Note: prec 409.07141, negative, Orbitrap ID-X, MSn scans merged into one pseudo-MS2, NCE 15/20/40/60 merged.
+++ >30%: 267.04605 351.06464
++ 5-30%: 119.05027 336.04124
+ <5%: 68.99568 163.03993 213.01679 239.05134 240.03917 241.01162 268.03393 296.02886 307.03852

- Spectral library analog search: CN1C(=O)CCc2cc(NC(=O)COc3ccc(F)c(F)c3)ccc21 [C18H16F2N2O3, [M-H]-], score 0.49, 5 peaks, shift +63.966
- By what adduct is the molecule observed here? [M-H]-
- Based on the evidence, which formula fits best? C20H14F4O5
- SMILES: CCc1cc2c(=O)c(-c3ccc(F)cc3)c(C(F)(F)F)oc2cc1OCC(=O)O
